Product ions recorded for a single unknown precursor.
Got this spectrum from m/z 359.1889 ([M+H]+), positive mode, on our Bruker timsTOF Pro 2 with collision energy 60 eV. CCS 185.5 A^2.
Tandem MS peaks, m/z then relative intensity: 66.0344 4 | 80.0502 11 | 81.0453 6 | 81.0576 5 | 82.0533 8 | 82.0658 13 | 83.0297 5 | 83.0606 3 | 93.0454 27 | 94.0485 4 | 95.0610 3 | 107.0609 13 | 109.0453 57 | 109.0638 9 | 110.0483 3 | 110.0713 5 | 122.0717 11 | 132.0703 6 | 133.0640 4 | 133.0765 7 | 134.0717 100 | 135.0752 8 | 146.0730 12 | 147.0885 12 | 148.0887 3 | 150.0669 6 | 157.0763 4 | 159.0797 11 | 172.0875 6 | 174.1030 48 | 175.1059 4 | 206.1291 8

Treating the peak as [M+H]+ leaves a neutral of 359.1889 - 1.0073 = 358.1816 Da.
formula_candidates=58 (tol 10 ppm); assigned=C19H23FN4O2; error=+3.1 ppm; rdbe=10
Given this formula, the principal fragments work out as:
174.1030 C10H12N3+, loss of C9H12FNO2
134.0717 C7H8N3+, loss of C12H16FNO2
109.0453 C7H6F+, loss of C12H18N4O2; fluorobenzyl
107.0609 C6H7N2+, loss of C13H17FN2O2
82.0658 C5H8N+, loss of C14H16FN3O2
Our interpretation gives 2-(2-fluorophenyl)-N-{[(2S,4S)-4-methoxy-1-(6-methylpyrimidin-4-yl)pyrrolidin-2-yl]methyl}acetamide (C19H23FN4O2): c1(F)ccccc1CC(=O)NCC1CC(OC)CN1c1cc(C)ncn1
